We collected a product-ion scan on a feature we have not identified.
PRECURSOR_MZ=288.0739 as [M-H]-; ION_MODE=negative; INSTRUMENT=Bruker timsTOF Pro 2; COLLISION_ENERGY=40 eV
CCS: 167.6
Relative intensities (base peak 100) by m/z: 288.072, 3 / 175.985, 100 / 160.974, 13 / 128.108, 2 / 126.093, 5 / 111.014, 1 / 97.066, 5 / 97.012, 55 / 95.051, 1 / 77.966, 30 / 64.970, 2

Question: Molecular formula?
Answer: C12H19NO3S2
Question: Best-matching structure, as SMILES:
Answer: C1CCCC(O)C1CNS(=O)(=O)c1ccc(C)s1
